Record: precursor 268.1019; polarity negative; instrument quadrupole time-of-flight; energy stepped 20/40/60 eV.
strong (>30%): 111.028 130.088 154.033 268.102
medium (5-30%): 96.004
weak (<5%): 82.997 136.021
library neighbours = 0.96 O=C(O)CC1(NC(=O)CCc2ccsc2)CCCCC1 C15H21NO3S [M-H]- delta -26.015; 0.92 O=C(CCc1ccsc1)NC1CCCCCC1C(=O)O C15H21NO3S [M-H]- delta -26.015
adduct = [M-H]-
formula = C13H19NO3S
fragments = 154.033 C7H8NOS-, 130.088 C6H12NO2-, 111.028 C6H7S-, 96.004 C5H4S-
smiles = CCC(C)(CC(=O)O)NC(=O)CCc1ccsc1
